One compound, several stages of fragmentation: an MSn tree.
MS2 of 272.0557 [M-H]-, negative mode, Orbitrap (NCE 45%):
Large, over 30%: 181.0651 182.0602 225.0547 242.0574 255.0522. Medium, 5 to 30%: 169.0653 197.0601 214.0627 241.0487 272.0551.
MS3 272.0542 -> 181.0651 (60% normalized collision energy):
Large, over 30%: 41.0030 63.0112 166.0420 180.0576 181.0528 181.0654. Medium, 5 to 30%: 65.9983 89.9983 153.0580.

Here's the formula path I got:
C14H10NO5- -(CHNO4)-> C13H9O-
formula	C14H11NO5
smiles	Cc1ccc(C(=O)c2cc(O)c(O)c([N+](=O)[O-])c2)cc1
name	Tolcapone
